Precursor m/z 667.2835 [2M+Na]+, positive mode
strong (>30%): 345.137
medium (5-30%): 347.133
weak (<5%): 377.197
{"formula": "C15H22N4O2S", "rdbe": "7", "instrument": "Bruker timsTOF Pro 2", "collision_energy": "40 eV", "ccs": "257.5"}
